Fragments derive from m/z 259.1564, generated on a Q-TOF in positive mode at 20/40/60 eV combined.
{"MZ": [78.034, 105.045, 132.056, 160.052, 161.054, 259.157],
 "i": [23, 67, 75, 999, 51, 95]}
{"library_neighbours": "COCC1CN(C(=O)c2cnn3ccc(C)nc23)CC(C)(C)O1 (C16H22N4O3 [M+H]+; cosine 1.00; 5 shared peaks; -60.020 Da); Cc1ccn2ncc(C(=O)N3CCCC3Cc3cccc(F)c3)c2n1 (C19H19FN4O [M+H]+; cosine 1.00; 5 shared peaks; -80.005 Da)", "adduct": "[M+H]+", "neutral_mass": "258.1481", "candidate_formulas": "C13H23ClN2O (-3.0 ppm), C14H18N4O (+4.1 ppm), C9H18F4N4 (+9.2 ppm); 10 CHNOPSFCl formulas within 10 ppm", "formula": "C14H18N4O", "smiles": "Cc1ccn2ncc(C(=O)N3C(C)CCC3C)c2n1"}
